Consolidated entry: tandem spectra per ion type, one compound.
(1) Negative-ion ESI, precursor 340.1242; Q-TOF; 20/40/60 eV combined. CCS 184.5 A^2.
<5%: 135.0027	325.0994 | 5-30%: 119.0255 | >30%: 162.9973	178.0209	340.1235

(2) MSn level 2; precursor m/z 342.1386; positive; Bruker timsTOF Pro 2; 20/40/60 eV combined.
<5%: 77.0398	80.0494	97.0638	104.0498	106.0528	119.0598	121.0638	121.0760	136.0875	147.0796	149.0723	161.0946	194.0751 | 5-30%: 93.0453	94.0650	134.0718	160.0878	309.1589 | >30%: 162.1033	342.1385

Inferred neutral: 341.1315 from 340.1242 as [M-H]-, 341.1313 from 342.1386 as [M+H]+
{"formula": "C17H19N5OS", "fragments": "from the [M+H]+ precursor, 162.1033 C9H12N3+; 160.0878 C9H10N3+; 149.0723 C8H9N2O+; 134.0718 C7H8N3+; 93.0453 C5H5N2+", "smiles": "C1(n2c(CSc3nc4ccc(OC)cc4[nH]3)nnc2C2CC2)CC1"}
